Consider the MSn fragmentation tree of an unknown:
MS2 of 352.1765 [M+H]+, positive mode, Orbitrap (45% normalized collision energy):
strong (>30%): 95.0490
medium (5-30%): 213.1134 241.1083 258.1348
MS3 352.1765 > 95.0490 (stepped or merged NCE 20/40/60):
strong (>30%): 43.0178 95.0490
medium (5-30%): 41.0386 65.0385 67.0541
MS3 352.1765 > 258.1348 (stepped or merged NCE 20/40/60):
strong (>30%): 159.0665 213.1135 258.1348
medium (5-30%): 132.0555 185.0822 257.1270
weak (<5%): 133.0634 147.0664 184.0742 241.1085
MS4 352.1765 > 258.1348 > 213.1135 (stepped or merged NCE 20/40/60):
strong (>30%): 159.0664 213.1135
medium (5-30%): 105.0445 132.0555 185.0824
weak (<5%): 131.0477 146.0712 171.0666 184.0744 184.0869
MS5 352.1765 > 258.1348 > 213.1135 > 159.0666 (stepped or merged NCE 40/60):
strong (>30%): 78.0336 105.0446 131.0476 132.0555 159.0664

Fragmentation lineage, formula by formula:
C19H22N5O2+ -(C13H15N5O)-> C6H7O+
C19H22N5O2+ -(C6H6O)-> C13H16N5O+ -(CH3NO)-> C12H13N4+ -(C4H6)-> C8H7N4+
What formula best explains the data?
C19H21N5O2
Report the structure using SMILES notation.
Cc1ccc(CNC(=O)C2CCN(c3cnc4nccnc4c3)CC2)o1
Identify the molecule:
N-[(5-METHYLFURAN-2-YL)METHYL]-1-{PYRIDO[2,3-B]PYRAZIN-7-YL}PIPERIDINE-4-CARBOXAMIDE
